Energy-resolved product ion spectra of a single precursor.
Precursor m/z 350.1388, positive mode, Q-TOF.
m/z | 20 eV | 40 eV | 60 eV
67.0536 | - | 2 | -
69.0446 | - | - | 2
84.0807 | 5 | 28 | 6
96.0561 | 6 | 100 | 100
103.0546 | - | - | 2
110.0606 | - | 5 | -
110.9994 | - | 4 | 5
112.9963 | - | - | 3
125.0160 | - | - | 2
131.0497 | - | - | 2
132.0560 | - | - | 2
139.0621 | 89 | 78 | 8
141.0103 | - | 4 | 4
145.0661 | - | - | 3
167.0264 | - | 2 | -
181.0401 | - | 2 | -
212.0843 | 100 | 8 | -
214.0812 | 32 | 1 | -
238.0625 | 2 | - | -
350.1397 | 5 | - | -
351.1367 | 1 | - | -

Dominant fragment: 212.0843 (C11H15ClNO+) at low energy, 96.0561 (C4H6N3+) at high energy.
{"adduct": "[M+H]+", "fragments": "212.0843 C11H15ClNO+; 139.0621 C5H7N4O+; 96.0561 C4H6N3+; 84.0807 C5H10N+", "formula": "C16H20ClN5O2", "smiles": "Cn1ncnc1CNC(=O)N1CCC(Oc2ccccc2Cl)CC1"}
